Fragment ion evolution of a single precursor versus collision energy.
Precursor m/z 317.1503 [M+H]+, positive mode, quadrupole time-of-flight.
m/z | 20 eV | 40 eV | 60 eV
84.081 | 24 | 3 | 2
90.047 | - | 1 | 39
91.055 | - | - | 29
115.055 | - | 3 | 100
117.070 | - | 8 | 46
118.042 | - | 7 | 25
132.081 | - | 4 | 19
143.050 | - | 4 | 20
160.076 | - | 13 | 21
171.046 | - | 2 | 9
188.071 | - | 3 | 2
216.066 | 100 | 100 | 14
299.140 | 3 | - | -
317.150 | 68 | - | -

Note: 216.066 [C12H10NO3+] is the top peak at low CE, replaced by 115.055 [C9H7+] once the energy is high.
{"formula": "C17H20N2O4", "smiles": "O=C1NC(=O)CC1Cc1ccc(C(=O)N2CCCC2CO)cc1"}
